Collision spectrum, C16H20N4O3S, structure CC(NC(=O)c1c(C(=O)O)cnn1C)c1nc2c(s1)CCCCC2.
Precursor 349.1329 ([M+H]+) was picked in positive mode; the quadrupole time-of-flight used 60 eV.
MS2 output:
abundant (>30%): 93.071, 180.085 [C10H14NS+]. less abundant (5-30%): 70.996, 77.039, 85.011, 91.055. low abundance (<5%): 79.055, 81.071, 97.012, 99.027, 124.022 [C6H6NS+], 126.038 [C6H8NS+], 138.038 [C7H8NS+], 139.045 [C7H9NS+], 150.038 [C8H8NS+].
CCS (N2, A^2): 181.2
